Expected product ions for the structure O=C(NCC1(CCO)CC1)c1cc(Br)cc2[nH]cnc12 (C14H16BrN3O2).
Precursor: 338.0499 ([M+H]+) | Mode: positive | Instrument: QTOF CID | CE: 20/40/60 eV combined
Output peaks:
222.952=1000, 239.977=361, 194.956=302, 338.051=121, 99.081=83
320.040=78, 308.040=68, 116.038=67, 167.945=41, 221.967=37
240.961=30, 81.071=29, 79.055=25, 98.097=24
Ion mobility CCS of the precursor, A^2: 168.8
